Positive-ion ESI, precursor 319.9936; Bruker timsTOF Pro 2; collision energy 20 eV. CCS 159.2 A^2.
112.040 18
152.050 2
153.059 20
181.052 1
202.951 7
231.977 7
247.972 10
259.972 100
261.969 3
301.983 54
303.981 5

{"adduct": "[M+H]+", "neutral_mass": "318.9855", "formula": "C11H11BrFNO4", "smiles": "O=C(O)CCNC(=O)COc1ccc(F)cc1Br", "name": "3-[2-(2-bromo-4-fluorophenoxy)acetamido]propanoic acid"}
